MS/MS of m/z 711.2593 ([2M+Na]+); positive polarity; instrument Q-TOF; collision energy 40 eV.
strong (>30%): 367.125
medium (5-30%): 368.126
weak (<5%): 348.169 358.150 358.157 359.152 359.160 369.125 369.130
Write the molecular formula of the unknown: C16H19F3N2O3. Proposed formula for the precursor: C32H38F6N4NaO6+.
